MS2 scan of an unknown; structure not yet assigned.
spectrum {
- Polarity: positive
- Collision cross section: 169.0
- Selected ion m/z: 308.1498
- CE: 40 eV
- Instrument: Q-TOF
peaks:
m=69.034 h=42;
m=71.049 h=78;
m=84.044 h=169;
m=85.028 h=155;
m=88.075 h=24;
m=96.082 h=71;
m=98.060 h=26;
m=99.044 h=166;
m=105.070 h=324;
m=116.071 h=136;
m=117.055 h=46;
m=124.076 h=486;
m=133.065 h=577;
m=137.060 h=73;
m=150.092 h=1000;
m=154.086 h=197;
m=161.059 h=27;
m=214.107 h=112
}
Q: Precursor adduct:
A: [M+H]+
Q: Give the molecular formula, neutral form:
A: C16H21NO5
Q: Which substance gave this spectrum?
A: methyl 2-methyl-2-[(oxolan-3-yl)formamido]-3-phenoxypropanoate
Q: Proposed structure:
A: COC(=O)C(C)(COc1ccccc1)NC(=O)C1CCOC1
